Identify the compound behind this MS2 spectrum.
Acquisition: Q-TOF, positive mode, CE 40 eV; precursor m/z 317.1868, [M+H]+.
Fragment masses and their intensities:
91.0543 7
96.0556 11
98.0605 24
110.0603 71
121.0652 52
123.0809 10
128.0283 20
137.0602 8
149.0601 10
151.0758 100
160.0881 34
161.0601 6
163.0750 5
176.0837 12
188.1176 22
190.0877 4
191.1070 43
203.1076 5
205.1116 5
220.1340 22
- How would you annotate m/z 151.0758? C9H11O2+
- Neutral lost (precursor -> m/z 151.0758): C9H14N2O
- Determine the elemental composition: C18H24N2O3
- Sum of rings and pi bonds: 8
- Functional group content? methoxy; tertiary amine; benzene ring; pyrrolidine
- Annotation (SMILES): o1c(CN2CCCC2c2cc(OC)ccc2OC)nc(C)c1C
